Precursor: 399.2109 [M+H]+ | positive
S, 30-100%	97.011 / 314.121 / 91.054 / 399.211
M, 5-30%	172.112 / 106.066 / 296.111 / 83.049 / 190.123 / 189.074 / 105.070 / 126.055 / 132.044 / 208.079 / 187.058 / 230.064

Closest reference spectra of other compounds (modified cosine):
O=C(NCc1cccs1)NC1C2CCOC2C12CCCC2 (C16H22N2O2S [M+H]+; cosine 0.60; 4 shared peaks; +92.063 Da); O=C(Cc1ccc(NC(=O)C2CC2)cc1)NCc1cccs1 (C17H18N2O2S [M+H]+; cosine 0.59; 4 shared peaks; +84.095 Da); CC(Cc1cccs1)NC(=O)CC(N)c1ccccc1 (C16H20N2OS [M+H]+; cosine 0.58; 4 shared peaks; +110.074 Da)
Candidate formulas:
C15H32ClFN6OS (+1.3 ppm), C14H31ClN6O5 (-2.1 ppm), C23H30N2O2S (+2.1 ppm), C21H32FO4P (+3.5 ppm), C15H35ClN6S2 (-4.2 ppm); 83 CHNOPSFCl formulas within 10 ppm
What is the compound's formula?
C23H30N2O2S
Assigned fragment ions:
314.121 C18H20NO2S+; 296.111 C18H18NOS+; 190.123 C12H16NO+; 172.112 C12H14N+; 106.066 C7H8N+; 97.011 C5H5S+; 91.054 C7H7+; 83.049 C5H7O+
Structural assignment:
O=C(c1ccc(CN2CCCCC2)s1)N(Cc1ccccc1)CC1(CO)CC1
Instrument:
Bruker timsTOF Pro 2
CE:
20/40/60 eV combined
Collision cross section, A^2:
204.1
